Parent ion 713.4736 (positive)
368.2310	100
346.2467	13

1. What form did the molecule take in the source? [2M+Na]+
2. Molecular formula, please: C20H31N3O2
3. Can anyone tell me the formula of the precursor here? C40H62N6NaO4+
4. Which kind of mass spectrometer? Bruker timsTOF Pro 2
5. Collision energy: 60 eV
6. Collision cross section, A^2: 263.6
